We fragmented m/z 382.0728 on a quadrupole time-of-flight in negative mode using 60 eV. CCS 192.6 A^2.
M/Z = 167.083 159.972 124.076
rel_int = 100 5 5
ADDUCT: [M-H]-
CANDIDATE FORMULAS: C17H19Cl2N3O3 (-0.7 ppm), C11H13F4N7O2S (+3.4 ppm), C14H20F2NO5PS (+8.6 ppm); 160 CHNOPSFCl formulas within 10 ppm
FORMULA: C17H19Cl2N3O3
SMILES: O=C(CCN1C(=O)NC2(CCCCC2)C1=O)Nc1ccc(Cl)cc1Cl
NAME: N-(2,4-dichlorophenyl)-3-{2,4-dioxo-1,3-diazaspiro[4.5]decan-3-yl}propanamide
